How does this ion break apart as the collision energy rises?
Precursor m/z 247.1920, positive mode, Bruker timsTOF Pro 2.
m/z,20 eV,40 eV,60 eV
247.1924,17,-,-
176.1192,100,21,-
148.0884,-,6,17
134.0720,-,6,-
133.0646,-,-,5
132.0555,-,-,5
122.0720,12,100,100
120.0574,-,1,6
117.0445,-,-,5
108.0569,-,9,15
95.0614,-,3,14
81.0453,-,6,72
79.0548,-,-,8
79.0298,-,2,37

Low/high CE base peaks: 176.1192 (C10H14N3+) / 122.0720 (C6H8N3+).
Precursor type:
[M+H]+
Neutral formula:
C14H22N4
Suggested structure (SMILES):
n1ccncc1N1CCCC(N2CCCC2)CC1
